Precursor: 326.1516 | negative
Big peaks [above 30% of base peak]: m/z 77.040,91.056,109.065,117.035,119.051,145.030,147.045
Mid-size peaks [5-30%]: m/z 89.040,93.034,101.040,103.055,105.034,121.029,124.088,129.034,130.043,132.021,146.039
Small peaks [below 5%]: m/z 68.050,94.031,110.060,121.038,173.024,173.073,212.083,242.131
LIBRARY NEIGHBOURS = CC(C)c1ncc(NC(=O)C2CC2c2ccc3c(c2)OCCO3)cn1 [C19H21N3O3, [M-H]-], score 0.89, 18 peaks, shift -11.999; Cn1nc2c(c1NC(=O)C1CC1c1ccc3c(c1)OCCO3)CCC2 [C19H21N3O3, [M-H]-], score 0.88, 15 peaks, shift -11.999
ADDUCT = [M-H]-
NEUTRAL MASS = 327.1583
FORMULA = C18H21N3O3
SMILES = c1cc(C2CC2C(=O)Nc2c(C)c(C)nn2C)cc2c1OCCO2
INSTRUMENT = Bruker timsTOF Pro 2
COLLISION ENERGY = 60 eV
CCS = 191.6
